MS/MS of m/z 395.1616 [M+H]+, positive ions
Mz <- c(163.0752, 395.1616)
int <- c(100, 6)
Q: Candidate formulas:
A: C15H22N8O3S (+1.9 ppm), C22H28ClFOS (+2.5 ppm), C13H24F2N8S2 (+2.5 ppm), C22H22N2O5 (+3.7 ppm), C21H23N4O2P (-3.9 ppm); 64 CHNOPSFCl formulas within 5 ppm
Q: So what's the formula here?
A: C22H22N2O5
Q: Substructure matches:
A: amide; methoxy; benzene ring; furan
Q: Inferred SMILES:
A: CCCOc1cccc(C(=O)Nc2cc(NC(=O)c3ccco3)ccc2OC)c1
Q: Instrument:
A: Orbitrap ID-X
Q: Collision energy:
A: NCE 20
